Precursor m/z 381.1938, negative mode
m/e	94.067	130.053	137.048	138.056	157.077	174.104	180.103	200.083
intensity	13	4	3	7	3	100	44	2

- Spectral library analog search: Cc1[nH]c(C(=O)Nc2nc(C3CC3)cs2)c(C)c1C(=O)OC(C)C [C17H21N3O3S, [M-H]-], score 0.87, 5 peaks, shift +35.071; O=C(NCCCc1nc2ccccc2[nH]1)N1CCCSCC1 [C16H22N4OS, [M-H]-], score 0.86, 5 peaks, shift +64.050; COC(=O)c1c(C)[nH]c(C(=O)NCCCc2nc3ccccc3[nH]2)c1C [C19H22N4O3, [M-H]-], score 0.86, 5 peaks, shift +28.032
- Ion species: [M-H]-
- Neutral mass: 382.2005
- Empirical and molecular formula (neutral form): C21H26N4O3
- What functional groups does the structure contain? ester; amide; benzene ring; imidazole
- SMILES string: C(CNC(=O)c1[nH]c(C)c(C(=O)OC(C)C)c1C)Cc1nc2ccccc2[nH]1
- MS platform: Bruker timsTOF Pro 2
- CE: 40 eV
- CCS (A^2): 201.9
